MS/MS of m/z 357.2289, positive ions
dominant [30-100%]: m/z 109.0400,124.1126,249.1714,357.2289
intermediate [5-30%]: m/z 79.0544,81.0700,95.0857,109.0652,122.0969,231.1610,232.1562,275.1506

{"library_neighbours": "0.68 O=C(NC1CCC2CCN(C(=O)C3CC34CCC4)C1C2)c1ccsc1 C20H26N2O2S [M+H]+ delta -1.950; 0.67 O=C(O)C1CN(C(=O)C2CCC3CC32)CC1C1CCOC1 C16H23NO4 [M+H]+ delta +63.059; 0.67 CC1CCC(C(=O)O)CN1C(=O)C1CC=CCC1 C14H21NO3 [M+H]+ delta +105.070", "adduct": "[M+H]+", "formula": "C20H28N4O2", "fragments": "249.1714 C13H21N4O+, 124.1126 C8H14N+, 109.0400 C5H5N2O+", "groups": "amide; pyrrolidine; pyrazole", "smiles": "Cn1ccc(C(=O)NC2CCCC3CN(C(=O)C4CC45CCC5)CC32)n1", "name": "1-methyl-N-(2-{spiro[2.3]hexane-1-carbonyl}-octahydro-1H-isoindol-4-yl)-1H-pyrazole-3-carboxamide", "instrument": "Bruker timsTOF Pro 2", "collision_energy": "20/40/60 eV combined", "ccs": "183.2"}
